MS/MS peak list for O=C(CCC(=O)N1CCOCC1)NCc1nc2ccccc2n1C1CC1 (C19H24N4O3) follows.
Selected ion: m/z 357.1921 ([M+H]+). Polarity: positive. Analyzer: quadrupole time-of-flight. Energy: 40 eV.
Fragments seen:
270.123 (8) / 242.129 (3) / 171.092 (56) / 170.082 (100) / 169.077 (3)
156.069 (4) / 142.087 (24) / 114.055 (6) / 88.076 (3)
